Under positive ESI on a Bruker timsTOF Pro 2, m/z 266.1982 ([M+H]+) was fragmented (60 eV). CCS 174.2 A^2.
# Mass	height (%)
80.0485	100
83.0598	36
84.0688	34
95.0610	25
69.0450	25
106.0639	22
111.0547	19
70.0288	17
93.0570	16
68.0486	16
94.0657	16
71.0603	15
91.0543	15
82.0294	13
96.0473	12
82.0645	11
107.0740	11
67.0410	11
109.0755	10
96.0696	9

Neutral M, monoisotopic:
265.1903
Best-fit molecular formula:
C13H23N5O
What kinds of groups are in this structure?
amide, secondary amine, piperazine
SMILES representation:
CC(C)CCn1cc(C(=O)N2CCNC(C)C2)nn1
